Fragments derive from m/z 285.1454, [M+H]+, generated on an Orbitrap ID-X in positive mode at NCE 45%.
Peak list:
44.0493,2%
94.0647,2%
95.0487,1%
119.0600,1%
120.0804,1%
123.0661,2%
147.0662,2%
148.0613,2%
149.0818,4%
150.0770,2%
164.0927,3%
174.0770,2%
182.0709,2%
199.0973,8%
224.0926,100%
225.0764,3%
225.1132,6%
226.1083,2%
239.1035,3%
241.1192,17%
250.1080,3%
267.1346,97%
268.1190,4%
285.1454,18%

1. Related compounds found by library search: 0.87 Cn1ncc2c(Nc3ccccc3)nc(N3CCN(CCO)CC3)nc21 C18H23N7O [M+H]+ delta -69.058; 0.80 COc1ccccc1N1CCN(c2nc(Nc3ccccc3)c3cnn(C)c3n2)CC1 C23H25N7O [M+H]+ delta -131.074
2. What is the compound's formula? C14H16N6O
3. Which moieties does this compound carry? alcohol; aniline nitrogen; benzene ring; pyrazole; pyrimidine
4. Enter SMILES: Cn1ncc2c(Nc3ccccc3)nc(NCCO)nc21
